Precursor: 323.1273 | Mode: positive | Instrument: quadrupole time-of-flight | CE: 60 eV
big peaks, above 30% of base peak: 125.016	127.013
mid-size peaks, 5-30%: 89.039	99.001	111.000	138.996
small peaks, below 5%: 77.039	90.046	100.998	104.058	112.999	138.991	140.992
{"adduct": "[M+H]+", "formula": "C15H19ClN4O2", "smiles": "Cc1nc(CNC(=O)NCC(C)(C)c2ccccc2Cl)no1"}
